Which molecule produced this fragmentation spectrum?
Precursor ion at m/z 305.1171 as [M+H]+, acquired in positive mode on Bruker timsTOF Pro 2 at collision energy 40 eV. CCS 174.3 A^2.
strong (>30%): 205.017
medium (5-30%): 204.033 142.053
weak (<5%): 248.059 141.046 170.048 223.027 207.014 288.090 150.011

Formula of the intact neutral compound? C15H17ClN4O
Common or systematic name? 1-[1-(3-chlorophenyl)-1H-pyrazole-3-carbonyl]-3-methylpiperazine
Give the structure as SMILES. CC1CN(C(=O)c2ccn(-c3cccc(Cl)c3)n2)CCN1
